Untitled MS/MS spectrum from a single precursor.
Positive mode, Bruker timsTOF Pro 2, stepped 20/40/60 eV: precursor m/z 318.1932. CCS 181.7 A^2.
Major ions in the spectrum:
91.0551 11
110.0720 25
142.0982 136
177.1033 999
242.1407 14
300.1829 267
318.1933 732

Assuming [M+H]+, what neutral mass results? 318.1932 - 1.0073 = 317.1859 Da.
A 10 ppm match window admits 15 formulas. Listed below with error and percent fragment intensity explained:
C13H24FN5O3 -1.2 ppm, 100%
C16H23N5O2 +2.4 ppm, 100%
C14H28N3O3P -2.9 ppm, 100%
C15H28ClN3O2 -3.4 ppm, 99%
Tied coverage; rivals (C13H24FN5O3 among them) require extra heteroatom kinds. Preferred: C16H23N5O2, +2.4 ppm, RDBE 8.
With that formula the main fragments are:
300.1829 C16H22N5O+, loss of water (H2O)
177.1033 C10H13N2O+, loss of C6H11N3O
142.0982 C6H12N3O+, loss of C10H12N2O
Structural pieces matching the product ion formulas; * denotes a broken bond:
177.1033 *C(=O)c1cc(C2CCCCC2)n[nH]1
142.0982 *Nc1ccn(CCOC)n1
Output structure COCCn1ccc(NC(=O)c2cc(C3CCCCC3)n[nH]2)n1, formula C16H23N5O2.
